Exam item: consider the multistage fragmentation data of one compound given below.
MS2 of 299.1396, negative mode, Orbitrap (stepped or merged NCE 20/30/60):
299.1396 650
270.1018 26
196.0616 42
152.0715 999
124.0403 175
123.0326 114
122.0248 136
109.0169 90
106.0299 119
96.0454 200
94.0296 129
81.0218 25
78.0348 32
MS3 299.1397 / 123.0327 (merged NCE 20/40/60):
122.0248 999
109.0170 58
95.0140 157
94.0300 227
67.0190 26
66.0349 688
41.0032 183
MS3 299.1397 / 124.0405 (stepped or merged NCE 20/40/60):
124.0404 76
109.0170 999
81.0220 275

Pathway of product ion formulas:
C17H19N2O3-, minus C11H14NO gives C6H5NO2-
C17H19N2O3-, minus C11H13NO gives C6H6NO2-
The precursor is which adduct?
[M-H]-
Assigned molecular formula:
C17H20N2O3
Proposed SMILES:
c1cccc(NC(=O)c2cc(=O)c(OCC)cn2C)c1CC
